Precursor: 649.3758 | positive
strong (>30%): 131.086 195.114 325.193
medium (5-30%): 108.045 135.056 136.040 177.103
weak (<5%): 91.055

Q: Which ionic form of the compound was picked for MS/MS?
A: [2M+H]+
Q: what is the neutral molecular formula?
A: C20H24N2O2
Q: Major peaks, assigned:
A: 325.193 C20H25N2O2+, 195.114 C10H15N2O2+, 136.040 C7H6NO2+, 135.056 C7H7N2O+, 131.086 C10H11+
Q: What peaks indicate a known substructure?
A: 91.055 = benzyl/tropylium
Q: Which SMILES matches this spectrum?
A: CCCN(C(=O)c1cc(C)cc(O)n1)C1CCc2ccccc2C1
Q: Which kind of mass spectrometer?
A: Bruker timsTOF Pro 2
Q: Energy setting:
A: 20/40/60 eV combined
Q: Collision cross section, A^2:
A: 261.3
